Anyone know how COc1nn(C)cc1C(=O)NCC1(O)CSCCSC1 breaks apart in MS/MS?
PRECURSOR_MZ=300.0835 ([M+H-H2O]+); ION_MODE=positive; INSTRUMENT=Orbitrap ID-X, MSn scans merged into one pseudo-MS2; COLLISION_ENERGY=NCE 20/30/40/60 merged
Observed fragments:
# high, over 30%
139.0500, 145.0137
# mid, 5 to 30%
44.0495, 44.9793, 53.0021, 55.0178, 61.0106, 71.0603, 82.0286, 85.0106, 99.0261, 104.9826, 116.9827, 124.0267, 300.0836
# low, up to 5%
42.0338, 62.0182, 68.0256, 84.0027
